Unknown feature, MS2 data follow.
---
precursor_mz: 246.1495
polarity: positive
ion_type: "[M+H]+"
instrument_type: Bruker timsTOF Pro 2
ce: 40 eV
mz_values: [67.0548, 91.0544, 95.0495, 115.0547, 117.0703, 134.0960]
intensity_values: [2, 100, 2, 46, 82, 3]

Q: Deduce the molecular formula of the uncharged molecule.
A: C15H19NO2
Q: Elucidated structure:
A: O=C(NCC(CO)c1ccccc1)C1CC=CC1
